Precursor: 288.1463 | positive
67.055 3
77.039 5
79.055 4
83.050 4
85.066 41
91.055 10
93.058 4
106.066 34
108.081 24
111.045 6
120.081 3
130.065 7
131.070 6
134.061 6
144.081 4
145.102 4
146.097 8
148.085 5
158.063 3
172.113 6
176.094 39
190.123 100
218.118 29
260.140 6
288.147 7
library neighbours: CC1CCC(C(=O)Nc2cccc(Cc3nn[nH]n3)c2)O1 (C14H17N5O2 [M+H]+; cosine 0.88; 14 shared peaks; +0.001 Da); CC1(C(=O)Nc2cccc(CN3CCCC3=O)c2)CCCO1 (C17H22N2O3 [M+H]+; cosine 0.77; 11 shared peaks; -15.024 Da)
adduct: [M+H]+
formula: C14H17N5O2
diagnostic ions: 91.055 = benzyl/tropylium
groups: amide, benzene ring
name: N-{3-[(2H-1,2,3,4-tetrazol-5-yl)methyl]phenyl}oxane-2-carboxamide
smiles: O=C(Nc1cccc(Cc2nn[nH]n2)c1)C1CCCCO1
instrument: Bruker timsTOF Pro 2
collision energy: stepped 20/40/60 eV
ccs: 169.8
